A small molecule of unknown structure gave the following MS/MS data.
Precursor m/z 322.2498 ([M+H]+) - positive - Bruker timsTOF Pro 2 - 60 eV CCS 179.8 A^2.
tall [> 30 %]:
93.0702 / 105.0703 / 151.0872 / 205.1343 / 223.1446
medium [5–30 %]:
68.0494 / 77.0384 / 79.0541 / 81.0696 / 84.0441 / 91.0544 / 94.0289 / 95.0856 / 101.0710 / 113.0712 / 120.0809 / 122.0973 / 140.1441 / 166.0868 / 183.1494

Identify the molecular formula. C18H31N3O2
Deduced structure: CC(CN1CCCCCC1)NC(=O)N1CC2CC3CC2C1C3O
